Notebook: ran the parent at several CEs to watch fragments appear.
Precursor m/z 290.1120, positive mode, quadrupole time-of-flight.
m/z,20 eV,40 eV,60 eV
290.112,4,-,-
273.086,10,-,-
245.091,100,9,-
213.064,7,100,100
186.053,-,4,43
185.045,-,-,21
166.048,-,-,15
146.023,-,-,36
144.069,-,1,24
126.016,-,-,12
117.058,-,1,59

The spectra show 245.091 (C11H12F3N2O+) as the strongest signal at low energy, with 213.064 (C10H8F3N2+) taking its place at high energy.
adduct: [M+H]+
formula: C12H14F3N3O2
name: (2S,4S)-4-methoxy-1-[5-(trifluoromethyl)pyridin-2-yl]pyrrolidine-2-carboxamide
smiles: c1cc(C(F)(F)F)cnc1N1CC(OC)CC1C(N)=O
